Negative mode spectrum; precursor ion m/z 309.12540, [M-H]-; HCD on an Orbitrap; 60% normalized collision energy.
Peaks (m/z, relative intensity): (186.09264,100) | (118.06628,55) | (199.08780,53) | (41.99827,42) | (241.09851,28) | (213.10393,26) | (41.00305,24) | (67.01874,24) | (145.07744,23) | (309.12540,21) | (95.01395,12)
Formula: C18H18N2O3
Precursor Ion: C18H17N2O3-
Fragments: 241.09851 C14H13N2O2-, 199.08780 C12H11N2O-, 186.09264 C12H12NO-, 118.06628 C8H8N-, 41.99827 CNO-
Diagnostic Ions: 41.99827 = cyanate
Smiles: c1ccc(C(=O)N2CCc3ccc(NC(=O)C4CC4)cc3C2)o1
